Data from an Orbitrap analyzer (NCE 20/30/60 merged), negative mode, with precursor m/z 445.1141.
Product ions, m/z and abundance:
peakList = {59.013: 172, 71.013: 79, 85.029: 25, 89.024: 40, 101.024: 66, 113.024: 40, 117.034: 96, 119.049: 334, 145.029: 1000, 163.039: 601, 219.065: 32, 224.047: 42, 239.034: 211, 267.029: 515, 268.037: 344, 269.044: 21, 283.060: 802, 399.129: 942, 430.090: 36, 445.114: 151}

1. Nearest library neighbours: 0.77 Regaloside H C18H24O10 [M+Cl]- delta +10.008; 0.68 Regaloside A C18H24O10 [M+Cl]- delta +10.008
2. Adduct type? [M-H]-
3. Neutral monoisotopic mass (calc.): 446.1213
4. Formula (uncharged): C22H22O10
5. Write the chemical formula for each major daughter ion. 283.060 C16H11O5-; 268.037 C15H8O5-; 267.029 C15H7O5-; 239.034 C14H7O4-; 163.039 C9H7O3-; 145.029 C9H5O2-; 71.013 C3H3O2-; 59.013 C2H3O2-
6. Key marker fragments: 113.024 = hexuronic-acid or hexose ring fragment, 59.013 = acetate or sugar cross-ring ion
7. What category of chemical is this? Phenylpropanoids and polyketides > Flavonoids
8. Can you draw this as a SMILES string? COc1c(OC2OC(CO)C(O)C(O)C2O)cc2oc(-c3ccccc3)cc(=O)c2c1O
9. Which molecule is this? Oroxylin 7-O-glucoside
